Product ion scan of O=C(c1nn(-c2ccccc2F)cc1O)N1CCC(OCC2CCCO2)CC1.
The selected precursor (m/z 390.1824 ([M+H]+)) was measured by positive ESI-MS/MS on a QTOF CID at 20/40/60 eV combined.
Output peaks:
84.0815 = 41
122.0407 = 108
205.0421 = 999
234.0681 = 44
288.1152 = 429
390.1824 = 225
Collision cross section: 190.8
